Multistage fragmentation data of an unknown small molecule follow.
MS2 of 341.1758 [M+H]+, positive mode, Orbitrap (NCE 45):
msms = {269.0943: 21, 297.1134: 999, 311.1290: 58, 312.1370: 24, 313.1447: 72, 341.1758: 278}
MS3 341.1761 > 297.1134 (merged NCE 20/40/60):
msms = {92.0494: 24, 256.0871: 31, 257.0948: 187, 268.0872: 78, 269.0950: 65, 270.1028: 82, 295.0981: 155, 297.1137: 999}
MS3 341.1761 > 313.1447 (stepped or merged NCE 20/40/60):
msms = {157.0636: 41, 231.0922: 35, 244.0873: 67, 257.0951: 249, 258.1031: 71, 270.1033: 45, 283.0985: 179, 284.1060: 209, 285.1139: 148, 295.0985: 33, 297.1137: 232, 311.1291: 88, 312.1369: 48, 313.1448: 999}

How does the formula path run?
C22H21N4+ -(C3H8)-> C19H13N4+
C22H21N4+ -(C2H4)-> C20H17N4+
From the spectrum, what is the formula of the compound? C22H20N4. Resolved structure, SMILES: CCN(CC)c1cc(-c2ccccc2)c(C#N)c2nc3ccccc3n12.
